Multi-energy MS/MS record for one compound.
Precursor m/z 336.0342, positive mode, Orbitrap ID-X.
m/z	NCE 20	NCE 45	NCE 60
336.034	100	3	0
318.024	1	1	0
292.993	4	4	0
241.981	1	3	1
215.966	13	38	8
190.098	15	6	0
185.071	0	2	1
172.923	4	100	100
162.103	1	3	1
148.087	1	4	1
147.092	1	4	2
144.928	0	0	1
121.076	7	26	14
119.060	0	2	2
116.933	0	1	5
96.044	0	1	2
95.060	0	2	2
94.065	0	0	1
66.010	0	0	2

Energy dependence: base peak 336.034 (C14H15BrN3O2+) at low CE -> 172.923 (C5H2BrO2+) at high CE.
{"adduct": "[M+H]+", "formula": "C14H14BrN3O2", "smiles": "O=C(c1ccc(Br)o1)N1CCN(c2ccccn2)CC1"}
